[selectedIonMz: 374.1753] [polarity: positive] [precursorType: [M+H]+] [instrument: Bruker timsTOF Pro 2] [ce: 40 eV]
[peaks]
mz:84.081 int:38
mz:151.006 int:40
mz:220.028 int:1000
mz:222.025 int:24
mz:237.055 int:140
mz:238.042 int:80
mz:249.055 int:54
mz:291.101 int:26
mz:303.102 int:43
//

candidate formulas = C13H28FN3O6S (-0.7 ppm), C19H24ClN5O (+2.9 ppm), C19H23F4NO2 (+4.1 ppm); 70 CHNOPSFCl formulas within 10 ppm
formula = C19H24ClN5O
fragments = 303.102 C15H16ClN4O+, 249.055 C11H10ClN4O+, 237.055 C10H10ClN4O+, 220.028 C10H7ClN3O+, 84.081 C5H10N+
smiles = Cc1nc(C(=O)N2CCC(NCC3CC3)CC2)nn1-c1ccc(Cl)cc1
